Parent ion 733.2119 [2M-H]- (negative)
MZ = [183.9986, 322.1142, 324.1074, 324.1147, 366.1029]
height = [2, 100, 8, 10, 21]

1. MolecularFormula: C17H19ClFN3O3
2. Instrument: Bruker timsTOF Pro 2
3. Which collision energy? 20/40/60 eV combined
4. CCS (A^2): 255.8
